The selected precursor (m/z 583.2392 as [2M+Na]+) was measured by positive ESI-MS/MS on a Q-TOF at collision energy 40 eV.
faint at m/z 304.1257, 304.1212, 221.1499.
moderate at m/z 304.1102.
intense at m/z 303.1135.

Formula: C14H20N2O2S
